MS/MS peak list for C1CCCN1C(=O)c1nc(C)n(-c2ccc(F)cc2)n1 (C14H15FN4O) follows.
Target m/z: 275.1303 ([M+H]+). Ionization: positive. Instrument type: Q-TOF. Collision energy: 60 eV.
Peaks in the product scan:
74.016:43 75.024:74 83.030:999 95.030:532[C6H4F+] 107.030:29 108.025:120 123.036:37 135.036:832 204.057:68[C10H7FN3O+]
